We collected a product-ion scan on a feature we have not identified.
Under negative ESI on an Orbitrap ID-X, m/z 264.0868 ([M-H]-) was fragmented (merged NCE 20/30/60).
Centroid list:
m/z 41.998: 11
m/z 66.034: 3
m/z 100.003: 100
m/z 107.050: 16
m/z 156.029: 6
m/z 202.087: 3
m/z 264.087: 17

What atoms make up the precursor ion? C13H14NO5-
Note: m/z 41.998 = CNO-
Marker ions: 41.998 = cyanate
Identify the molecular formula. C13H15NO5
Give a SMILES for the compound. OC(=O)C1C(O)CCN1C(=O)OCc1ccccc1
